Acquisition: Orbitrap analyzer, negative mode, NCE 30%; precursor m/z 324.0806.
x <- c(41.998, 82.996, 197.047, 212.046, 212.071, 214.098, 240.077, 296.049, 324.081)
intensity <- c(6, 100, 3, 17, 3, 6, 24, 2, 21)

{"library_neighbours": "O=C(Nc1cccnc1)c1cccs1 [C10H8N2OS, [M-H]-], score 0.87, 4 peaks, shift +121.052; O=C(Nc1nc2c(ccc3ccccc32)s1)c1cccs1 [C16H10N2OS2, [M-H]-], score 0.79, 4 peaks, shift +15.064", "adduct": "[M-H]-", "candidate_formulas": "C17H15N3O2S (-1.9 ppm), C25H11N (-3.9 ppm), C17H12FN3O3 (+4.9 ppm); 35 CHNOPSFCl formulas within 5 ppm", "formula": "C17H15N3O2S", "name": "N-[3-(6-ethoxypyridazin-3-yl)phenyl]thiophene-2-carboxamide", "smiles": "CCOc1ccc(-c2cccc(NC(=O)c3cccs3)c2)nn1"}
